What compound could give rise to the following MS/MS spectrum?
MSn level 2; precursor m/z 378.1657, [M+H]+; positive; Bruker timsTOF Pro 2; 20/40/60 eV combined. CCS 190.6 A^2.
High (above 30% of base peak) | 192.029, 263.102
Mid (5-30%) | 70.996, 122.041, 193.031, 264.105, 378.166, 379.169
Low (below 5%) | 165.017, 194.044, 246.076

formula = C19H24FN3O2S
rdbe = 9
smiles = CC(C)C(NCc1csc(-c2ccccc2F)n1)C(=O)N1CCOCC1
